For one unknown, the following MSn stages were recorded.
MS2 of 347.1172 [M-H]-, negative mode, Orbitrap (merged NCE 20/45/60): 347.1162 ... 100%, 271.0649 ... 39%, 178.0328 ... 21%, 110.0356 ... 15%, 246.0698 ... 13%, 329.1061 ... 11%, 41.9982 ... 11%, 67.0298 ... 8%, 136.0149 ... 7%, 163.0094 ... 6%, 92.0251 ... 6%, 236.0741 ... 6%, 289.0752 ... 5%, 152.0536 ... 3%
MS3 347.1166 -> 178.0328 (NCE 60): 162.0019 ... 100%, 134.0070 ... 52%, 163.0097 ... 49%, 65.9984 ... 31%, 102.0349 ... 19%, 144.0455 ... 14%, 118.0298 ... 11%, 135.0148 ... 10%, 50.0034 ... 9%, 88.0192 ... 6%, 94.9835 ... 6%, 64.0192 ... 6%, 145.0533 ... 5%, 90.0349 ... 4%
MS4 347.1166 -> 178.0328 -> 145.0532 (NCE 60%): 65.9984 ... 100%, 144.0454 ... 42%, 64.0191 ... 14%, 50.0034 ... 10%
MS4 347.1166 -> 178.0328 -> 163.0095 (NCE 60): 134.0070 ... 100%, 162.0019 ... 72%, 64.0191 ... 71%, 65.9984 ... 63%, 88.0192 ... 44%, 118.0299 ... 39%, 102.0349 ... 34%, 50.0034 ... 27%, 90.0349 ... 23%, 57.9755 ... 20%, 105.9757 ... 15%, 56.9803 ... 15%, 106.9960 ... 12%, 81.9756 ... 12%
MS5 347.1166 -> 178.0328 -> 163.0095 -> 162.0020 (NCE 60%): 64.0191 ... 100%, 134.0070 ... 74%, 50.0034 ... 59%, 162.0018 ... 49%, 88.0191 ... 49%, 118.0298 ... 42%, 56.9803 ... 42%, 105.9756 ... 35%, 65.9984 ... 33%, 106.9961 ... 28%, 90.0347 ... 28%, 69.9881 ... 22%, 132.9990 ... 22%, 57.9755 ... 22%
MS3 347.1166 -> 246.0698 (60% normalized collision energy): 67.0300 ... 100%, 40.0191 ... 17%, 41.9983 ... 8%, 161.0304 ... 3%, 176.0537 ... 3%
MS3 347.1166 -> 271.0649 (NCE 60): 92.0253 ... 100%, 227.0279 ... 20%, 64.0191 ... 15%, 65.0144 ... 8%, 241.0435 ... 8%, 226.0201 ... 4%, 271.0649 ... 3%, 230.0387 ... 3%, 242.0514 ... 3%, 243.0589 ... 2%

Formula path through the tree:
C16H19N4O3S- -(C7H11N3O2)-> C9H8NOS- -(HS)-> C9H7NO-
C16H19N4O3S- -(C7H11N3O2)-> C9H8NOS- -(CH3)-> C8H5NOS- -(H)-> C8H4NOS-
C16H19N4O3S- -(C4H7NO2)-> C12H12N3OS-
C16H19N4O3S- -(C3H8O2)-> C13H11N4OS-
1. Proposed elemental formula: C16H20N4O3S
2. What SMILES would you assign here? CC1(C)Cc2c(sc(NC(=O)c3ccn[nH]3)c2C(N)=O)C(C)(C)O1
